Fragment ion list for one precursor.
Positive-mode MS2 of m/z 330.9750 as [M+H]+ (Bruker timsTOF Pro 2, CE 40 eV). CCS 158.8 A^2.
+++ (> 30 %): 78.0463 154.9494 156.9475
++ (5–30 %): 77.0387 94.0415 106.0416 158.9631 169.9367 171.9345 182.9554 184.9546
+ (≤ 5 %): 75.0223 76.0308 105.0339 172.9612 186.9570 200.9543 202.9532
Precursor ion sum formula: C11H12BrN2O3S+. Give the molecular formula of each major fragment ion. 169.9367 C6H3BrO+; 154.9494 C6H4Br+; 106.0416 C7H6O+; 78.0463 C6H6+; 77.0387 C6H5+; 76.0308 C6H4+. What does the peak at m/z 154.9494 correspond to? C6H4Br+. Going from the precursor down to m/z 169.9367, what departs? C5H9N2O2S. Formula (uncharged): C11H11BrN2O3S. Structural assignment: COc1ccc(Br)cc1S(=O)(=O)n1ccc(C)n1. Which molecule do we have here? 1-(5-bromo-2-methoxybenzenesulfonyl)-3-methyl-1H-pyrazole.
